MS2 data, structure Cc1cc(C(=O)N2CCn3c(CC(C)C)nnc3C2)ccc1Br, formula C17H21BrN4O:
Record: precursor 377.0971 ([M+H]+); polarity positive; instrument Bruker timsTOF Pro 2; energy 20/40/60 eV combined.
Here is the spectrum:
89.0387 ... 4 | 90.0466 ... 7 | 168.9651 ... 35 | 196.9602 ... 81 | 377.0988 ... 100
CCS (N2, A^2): 187.8
